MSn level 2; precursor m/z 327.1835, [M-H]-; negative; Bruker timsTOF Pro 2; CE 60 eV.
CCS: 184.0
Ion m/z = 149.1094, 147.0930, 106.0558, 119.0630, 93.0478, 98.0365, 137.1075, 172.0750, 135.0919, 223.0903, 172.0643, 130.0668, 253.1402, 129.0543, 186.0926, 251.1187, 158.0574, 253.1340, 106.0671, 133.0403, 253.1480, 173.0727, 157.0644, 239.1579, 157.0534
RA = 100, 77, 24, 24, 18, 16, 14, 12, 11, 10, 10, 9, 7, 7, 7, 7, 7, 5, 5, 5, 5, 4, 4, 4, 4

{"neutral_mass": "328.1899", "precursor_ion": "C18H23N4O2-", "formula": "C18H24N4O2", "smiles": "Cc1ccc(C(=O)NC2CCCCC2n2cc(CO)nn2)c(C)c1"}
